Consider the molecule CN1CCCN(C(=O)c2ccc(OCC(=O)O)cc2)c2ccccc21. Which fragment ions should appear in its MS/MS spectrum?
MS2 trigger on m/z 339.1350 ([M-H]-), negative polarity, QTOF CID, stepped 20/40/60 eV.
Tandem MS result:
281.130	100
92.027	7
161.108	6
120.021	5
339.136	4
121.029	2
CCS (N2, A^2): 184.8
